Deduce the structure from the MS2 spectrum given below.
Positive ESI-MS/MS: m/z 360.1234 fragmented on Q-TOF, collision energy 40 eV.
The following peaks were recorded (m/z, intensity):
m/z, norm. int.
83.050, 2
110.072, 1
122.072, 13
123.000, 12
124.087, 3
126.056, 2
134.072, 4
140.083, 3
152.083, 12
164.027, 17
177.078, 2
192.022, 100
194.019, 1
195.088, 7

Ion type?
[M+H]+
Neutral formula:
C17H18ClN5O2
Canonical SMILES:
Cn1c(C(=O)NCC2CCOC2c2ncn[nH]2)c(Cl)c2ccccc21
